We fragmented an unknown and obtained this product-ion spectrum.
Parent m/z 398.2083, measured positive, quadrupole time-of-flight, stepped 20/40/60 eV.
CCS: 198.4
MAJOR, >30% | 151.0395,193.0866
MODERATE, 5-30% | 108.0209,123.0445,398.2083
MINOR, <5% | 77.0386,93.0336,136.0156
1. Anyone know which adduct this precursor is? [M+H]+
2. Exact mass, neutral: 397.2002
3. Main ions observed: 193.0866 C11H13O3+, 151.0395 C8H7O3+, 123.0445 C7H7O2+
4. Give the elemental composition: C22H27N3O4
5. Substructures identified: amide, methoxy, benzene ring, pyridine, piperidine
6. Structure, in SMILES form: CC(C)Oc1ccc(C(=O)N2CCC(C(=O)Nc3ccccn3)CC2)cc1OC
